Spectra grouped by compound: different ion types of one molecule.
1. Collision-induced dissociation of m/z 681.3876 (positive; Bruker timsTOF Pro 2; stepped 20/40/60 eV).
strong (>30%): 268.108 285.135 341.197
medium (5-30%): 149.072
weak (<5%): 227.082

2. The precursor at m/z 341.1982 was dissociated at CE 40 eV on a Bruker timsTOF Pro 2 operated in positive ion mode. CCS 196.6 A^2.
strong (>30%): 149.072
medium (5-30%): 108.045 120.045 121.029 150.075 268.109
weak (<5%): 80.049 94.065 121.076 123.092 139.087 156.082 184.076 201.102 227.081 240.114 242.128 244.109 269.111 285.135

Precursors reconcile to 340.1902 from 681.3876 as [2M+H]+; 340.1909 from 341.1982 as [M+H]+.
Which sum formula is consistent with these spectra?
C19H24N4O2
What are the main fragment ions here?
from the [2M+H]+ precursor, 341.197 C19H25N4O2+, 285.135 C15H17N4O2+, 268.108 C15H14N3O2+, 149.072 C8H9N2O+
2D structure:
CCc1nc(C)ncc1C(=O)Nc1ccc(C(=O)NC(C)(C)C)cc1
